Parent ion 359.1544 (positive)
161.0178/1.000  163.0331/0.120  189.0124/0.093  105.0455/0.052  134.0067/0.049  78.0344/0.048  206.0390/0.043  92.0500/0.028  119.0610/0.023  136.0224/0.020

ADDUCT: [M+H]+
FORMULA: C18H22N4O2S
FRAGMENTS: 189.0124 C9H5N2OS+, 163.0331 C8H7N2S+, 161.0178 C8H5N2S+
GROUPS: amide; lactam; pyridine; thiazole
SMILES: CC(C)(C)C1NC(=O)CCC1NC(=O)c1cnc(-c2ccccn2)s1
INSTRUMENT: Bruker timsTOF Pro 2
COLLISION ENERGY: 60 eV
CCS: 195.6
